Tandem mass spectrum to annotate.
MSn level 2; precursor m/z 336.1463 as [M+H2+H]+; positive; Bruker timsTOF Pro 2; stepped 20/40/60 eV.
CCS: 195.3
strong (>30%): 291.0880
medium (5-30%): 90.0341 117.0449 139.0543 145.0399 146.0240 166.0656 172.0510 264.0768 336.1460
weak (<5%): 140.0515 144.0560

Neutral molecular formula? C17H20ClN3O2. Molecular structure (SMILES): N#Cc1ccc(Cl)cc1N1CCC(C2OCCC2C(N)=O)CC1.
